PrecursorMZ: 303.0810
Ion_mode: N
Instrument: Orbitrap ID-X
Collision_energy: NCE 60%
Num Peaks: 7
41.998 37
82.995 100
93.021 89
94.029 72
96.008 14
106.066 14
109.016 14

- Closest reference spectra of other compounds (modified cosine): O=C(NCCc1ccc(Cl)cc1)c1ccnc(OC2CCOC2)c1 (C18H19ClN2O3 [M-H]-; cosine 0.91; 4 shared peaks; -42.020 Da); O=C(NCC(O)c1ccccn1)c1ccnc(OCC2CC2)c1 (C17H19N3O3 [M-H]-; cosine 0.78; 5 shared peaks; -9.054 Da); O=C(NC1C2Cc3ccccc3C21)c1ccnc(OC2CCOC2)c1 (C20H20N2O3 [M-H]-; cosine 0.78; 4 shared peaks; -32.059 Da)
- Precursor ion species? [M-H]-
- Mass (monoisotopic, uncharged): 304.0882
- What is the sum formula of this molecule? C15H16N2O3S
- Annotate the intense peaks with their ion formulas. 106.066 C7H8N-; 94.029 C5H4NO-; 93.021 C5H3NO-; 82.995 C4H3S-; 41.998 CNO-
- Informative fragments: 41.998 = cyanate
- Structural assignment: O=C(NCc1cccs1)c1ccnc(OC2CCOC2)c1
